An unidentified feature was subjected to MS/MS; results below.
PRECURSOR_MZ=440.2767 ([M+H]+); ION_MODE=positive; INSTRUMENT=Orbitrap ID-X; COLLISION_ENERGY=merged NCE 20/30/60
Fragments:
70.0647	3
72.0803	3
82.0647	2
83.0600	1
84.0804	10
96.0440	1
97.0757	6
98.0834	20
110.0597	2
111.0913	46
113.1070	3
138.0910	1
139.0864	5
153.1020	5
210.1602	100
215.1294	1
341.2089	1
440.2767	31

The [M+H]+ assignment implies a neutral mass of 440.2767 - 1.0073 = 439.2694 Da.
Formula: C23H33N7O2, -0.3 ppm, RDBE 11 (one of 32 candidates at 5 ppm).
Formulas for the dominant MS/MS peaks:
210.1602 C11H20N3O+, loss of C12H14N4O
153.1020 C8H13N2O+, loss of C15H21N5O
139.0864 C7H11N2O+, loss of C16H23N5O
113.1070 C6H13N2+, loss of C17H21N5O2
111.0913 C6H11N2+, loss of C17H23N5O2
98.0834 C5H10N2+, loss of C18H24N5O2
97.0757 C5H9N2+, loss of C18H25N5O2
84.0804 C5H10N+, loss of C18H24N6O2; tetrahydropyridinium (piperidine type)
70.0647 C4H8N+, loss of C19H26N6O2; pyrrolinium (proline/pyrrolidine immonium)
Cleaved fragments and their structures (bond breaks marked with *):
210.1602 *CN1CCN(CC(=O)N2CCCC2)CC1
113.1070 *CN1CCN(C*)CC1
111.0913 *CN1CCN(C*)CC1
84.0804 *N1CCCCC1
Our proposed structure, O=C(CN1CCN(Cc2nc(-c3ccc(N4CCCCC4)nc3)no2)CC1)N1CCCC1, matches the formula C23H33N7O2.
